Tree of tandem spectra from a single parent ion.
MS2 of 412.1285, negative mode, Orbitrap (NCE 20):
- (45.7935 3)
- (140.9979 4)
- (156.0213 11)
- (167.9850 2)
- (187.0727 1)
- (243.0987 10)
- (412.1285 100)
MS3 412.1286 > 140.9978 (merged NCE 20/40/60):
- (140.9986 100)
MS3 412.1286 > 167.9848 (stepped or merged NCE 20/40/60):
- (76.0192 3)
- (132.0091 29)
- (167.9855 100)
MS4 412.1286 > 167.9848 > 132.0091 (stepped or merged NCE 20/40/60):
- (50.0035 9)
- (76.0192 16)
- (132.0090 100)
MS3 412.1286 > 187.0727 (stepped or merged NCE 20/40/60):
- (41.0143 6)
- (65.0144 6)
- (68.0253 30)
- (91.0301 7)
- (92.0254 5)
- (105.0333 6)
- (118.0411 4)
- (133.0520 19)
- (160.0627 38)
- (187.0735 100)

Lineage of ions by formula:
C19H19ClN7O2- -(C12H16N6)-> C7H3ClNO2- -(ClH)-> C7H2NO2-
C19H19ClN7O2- -(C11H12ClNO2)-> C8H7N6-
- Ionization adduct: [M-H]-
- Anyone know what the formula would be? C19H20ClN7O2
- Structure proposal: COc1ccc(Cl)cc1NC(=O)C1CCCN(c2cc(-n3cncn3)ncn2)C1
